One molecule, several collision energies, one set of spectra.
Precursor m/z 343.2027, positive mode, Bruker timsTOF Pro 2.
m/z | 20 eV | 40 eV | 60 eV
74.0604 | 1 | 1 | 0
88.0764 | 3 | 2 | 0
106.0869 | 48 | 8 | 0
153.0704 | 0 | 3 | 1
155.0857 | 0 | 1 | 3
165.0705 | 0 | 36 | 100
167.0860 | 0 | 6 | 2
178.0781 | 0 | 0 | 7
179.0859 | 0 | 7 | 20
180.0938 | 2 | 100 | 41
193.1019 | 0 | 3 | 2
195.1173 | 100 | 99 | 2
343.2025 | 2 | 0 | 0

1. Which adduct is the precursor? [M+H]+
2. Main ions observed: 195.1173 C15H15+; 180.0938 C14H12+; 179.0859 C14H11+; 106.0869 C4H12NO2+
3. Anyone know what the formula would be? C20H26N2O3
4. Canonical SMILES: COCC(O)CNC(=O)NC(c1cccc(C)c1)c1cccc(C)c1
